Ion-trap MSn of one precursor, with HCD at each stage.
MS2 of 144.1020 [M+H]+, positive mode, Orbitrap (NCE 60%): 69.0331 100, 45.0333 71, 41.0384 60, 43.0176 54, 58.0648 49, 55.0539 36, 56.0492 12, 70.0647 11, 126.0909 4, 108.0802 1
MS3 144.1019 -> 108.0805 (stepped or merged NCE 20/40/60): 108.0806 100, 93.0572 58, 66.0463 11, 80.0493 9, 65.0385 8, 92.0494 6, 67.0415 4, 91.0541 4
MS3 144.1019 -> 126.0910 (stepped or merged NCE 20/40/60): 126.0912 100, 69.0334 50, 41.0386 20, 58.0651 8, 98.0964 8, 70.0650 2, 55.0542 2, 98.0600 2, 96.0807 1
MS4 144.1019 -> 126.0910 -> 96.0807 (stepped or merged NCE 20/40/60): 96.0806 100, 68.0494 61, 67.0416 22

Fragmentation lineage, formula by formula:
C7H14NO2+ -(H4O2)-> C7H10N+
C7H14NO2+ -(H2O)-> C7H12NO+ -(CH2O)-> C6H10N+
Q: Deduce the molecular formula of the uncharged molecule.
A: C7H13NO2
Q: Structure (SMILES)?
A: CCC1NCCC1C(=O)O
Q: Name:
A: 2-ethylpyrrolidine-3-carboxylic acid
